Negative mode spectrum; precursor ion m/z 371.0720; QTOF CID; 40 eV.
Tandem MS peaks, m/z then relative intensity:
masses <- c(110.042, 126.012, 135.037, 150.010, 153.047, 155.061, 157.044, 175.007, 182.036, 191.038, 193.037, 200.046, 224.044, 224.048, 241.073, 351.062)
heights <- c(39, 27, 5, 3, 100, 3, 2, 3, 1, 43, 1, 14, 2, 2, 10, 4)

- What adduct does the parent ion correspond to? [M-H]-
- Which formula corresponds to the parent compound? C18H14ClFN4O2
- Substructure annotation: amide; benzene ring; pyrazole; aryl fluoride; aryl chloride
- Give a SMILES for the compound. Cc1c(C(=O)Nc2ccc(C(N)=O)cc2F)cnn1-c1cccc(Cl)c1
